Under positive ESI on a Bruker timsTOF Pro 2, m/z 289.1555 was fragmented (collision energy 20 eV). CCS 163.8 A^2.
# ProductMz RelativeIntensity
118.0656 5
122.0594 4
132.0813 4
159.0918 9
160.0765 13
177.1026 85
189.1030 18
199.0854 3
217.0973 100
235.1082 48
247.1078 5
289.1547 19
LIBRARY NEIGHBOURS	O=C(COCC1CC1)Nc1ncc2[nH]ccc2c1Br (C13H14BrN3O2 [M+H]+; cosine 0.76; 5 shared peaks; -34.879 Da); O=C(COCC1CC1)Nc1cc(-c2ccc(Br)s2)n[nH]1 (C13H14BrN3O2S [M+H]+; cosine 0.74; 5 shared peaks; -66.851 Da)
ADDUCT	[M+H]+
NEUTRAL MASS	288.1474
FORMULA	C16H20N2O3
RDBE	8
SMILES	C1CC1COCC(=O)N1CC(C)NC(=O)c2ccccc21
